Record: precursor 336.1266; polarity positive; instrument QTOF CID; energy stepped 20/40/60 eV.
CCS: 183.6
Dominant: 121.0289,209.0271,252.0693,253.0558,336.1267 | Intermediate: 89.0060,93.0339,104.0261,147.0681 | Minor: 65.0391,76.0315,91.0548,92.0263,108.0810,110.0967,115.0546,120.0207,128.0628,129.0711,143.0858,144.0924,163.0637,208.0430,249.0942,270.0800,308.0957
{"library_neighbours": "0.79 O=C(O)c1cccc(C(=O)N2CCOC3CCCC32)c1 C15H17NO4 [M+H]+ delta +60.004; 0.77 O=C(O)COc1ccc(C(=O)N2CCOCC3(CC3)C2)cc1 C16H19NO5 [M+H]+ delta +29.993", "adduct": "[M+H]+", "formula": "C17H21NO4S", "groups": "amide, sulfone, benzene ring", "smiles": "S(=O)(=O)(c1ccc(C(=O)N2CCOCC3(CC3)C2)cc1)C1CC1"}
